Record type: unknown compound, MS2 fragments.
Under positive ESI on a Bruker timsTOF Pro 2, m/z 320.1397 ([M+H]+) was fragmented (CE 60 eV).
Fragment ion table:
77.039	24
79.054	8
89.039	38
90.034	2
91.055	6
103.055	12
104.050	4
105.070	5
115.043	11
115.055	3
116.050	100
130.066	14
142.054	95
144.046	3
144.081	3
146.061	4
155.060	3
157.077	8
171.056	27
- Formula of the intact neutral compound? C19H17N3O2
- Structural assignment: Cc1ccc(C)c(NC(=O)c2nn(-c3ccccc3)ccc2=O)c1
- Which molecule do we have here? N-(2,5-dimethylphenyl)-4-oxo-1-phenyl-1,4-dihydropyridazine-3-carboxamide
